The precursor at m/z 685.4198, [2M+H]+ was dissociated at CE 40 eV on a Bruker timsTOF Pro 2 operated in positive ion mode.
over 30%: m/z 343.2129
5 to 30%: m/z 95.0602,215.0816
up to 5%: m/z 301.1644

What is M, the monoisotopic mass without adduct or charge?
342.2056
Which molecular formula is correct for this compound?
C19H26N4O2
Parent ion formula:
C38H53N8O4+
Functional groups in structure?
amide, tertiary amine, benzene ring, pyrrolidine, imidazole
Connectivity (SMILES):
CC1CN(C(=O)c2ccc(OCc3nccn3C)cc2)CC1N(C)C
